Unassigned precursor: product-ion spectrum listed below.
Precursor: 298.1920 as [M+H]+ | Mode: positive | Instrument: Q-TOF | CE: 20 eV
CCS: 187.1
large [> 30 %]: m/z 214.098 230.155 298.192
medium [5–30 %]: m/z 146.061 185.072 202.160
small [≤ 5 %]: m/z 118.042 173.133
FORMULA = C18H23N3O
SMILES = CC1(C)CN(C(=O)c2ccc(Cn3ccnc3)cc2)C1(C)C
